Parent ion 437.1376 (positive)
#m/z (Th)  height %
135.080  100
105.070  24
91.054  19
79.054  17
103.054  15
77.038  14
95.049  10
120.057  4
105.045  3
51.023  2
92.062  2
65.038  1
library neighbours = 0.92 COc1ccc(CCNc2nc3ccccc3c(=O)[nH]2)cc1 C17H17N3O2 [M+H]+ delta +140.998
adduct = [M+H]+
formula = C23H21ClN4O3
fragments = 135.080 C9H11O+; 105.070 C8H9+; 91.054 C7H7+
smiles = COc1ccc(C(C)NC(=O)Cn2cccc2-c2nc(-c3cccc(Cl)c3)no2)cc1
instrument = Orbitrap ID-X, MSn scans merged into one pseudo-MS2
collision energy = merged NCE 15/20/40/60
